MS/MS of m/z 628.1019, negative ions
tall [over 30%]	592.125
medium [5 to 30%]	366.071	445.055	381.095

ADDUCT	[M+Cl]-
CANDIDATE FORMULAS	C34H27NO5S2 (-1.0 ppm), C25H28ClN5O8S (-3.7 ppm), C21H32Cl2F6NO5P (+4.3 ppm), C22H24F4N5O8P (+4.4 ppm), C24H30F2NO10PS (+4.9 ppm); 394 CHNOPSFCl formulas within 5 ppm
FORMULA	C34H27NO5S2
NEUTRAL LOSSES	ClH (hydrogen chloride) to 592.125
RDBE	22
SMILES	COc1ccc(C(=O)c2ccccc2-c2ccc3c(c2)S(=O)(=O)Cc2cc(C(=O)NCc4ccc(C)cc4)sc2-3)cc1
INSTRUMENT	Orbitrap ID-X
COLLISION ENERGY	NCE 15/20/60 merged
